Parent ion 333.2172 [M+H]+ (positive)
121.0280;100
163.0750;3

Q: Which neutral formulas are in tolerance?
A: C19H28N2O3 (-0.2 ppm), C14H29ClN6O (+2.4 ppm), C12H25FN8O2 (+4.4 ppm); 9 CHNOPSFCl formulas within 5 ppm
Q: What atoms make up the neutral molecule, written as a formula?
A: C19H28N2O3
Q: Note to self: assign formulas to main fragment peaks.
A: 121.0280 C7H5O2+
Q: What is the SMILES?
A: C(=O)(c1ccc(OC(C)C)cc1)N1CCCN(C2CCOC2)CC1
Q: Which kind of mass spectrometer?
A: Orbitrap ID-X
Q: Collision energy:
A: 60% (normalized)
